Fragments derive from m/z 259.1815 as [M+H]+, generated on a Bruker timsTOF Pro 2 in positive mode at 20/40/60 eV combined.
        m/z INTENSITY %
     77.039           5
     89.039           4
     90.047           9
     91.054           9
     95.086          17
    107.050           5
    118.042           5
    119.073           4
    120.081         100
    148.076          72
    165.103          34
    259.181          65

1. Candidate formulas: C15H27ClO (-3.2 ppm), C16H22N2O (+3.9 ppm), C6H20F2N8O (+5.5 ppm), C11H22F4N2 (+9.0 ppm), C9H19FN8 (+9.9 ppm); 8 CHNOPSFCl formulas within 10 ppm
2. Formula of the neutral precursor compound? C16H22N2O
3. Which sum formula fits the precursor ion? C16H23N2O+
4. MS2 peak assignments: 165.103 C9H13N2O+; 148.076 C9H10NO+; 120.081 C8H10N+; 95.086 C7H11+; 90.047 C7H6+
5. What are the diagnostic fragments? 91.054 = benzyl/tropylium, 77.039 = phenyl
6. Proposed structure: CNC(=O)c1ccc(CNC2CC3CCC2C3)cc1
